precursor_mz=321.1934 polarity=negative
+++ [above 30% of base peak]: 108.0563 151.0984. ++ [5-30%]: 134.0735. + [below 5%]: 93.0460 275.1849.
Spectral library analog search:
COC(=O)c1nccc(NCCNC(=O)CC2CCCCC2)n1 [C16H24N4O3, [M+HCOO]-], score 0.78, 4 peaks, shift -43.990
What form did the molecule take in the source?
[M+HCOO]-
What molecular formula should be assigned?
C15H24N4O
Give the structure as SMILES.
Cc1ccc(NCCNC(=O)CCC2CCCC2)nn1
MS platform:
Bruker timsTOF Pro 2
Energy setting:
40 eV
CCS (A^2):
182.0
